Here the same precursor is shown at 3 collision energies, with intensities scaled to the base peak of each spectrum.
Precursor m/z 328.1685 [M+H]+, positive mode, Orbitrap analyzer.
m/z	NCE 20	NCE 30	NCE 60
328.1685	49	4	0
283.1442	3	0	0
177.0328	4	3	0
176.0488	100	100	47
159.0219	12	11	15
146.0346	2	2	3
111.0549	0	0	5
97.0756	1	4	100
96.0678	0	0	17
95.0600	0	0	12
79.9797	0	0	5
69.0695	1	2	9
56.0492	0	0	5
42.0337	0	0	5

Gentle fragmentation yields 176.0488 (C5H10N3O2S+) as the main ion, while stronger fragmentation makes 97.0756 (C5H9N2+) the main ion.
fragments: 176.0488 C5H10N3O2S+, 159.0219 C5H7N2O2S+, 97.0756 C5H9N2+, 96.0678 C5H8N2+, 95.0600 C5H7N2+
formula: C15H25N3O3S
smiles: Cc1nn(C)cc1S(=O)(=O)NC(=O)CC1CCC(C)(C)CC1
